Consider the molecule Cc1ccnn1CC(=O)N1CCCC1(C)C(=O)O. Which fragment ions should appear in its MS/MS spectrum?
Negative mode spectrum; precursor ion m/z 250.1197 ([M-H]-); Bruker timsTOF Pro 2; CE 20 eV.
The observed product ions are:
121.040 <61> [C6H5N2O-]
128.072 <1000> [C6H10NO2-]
206.130 <116> [C11H16N3O-]
250.120 <219> [C12H16N3O3-]
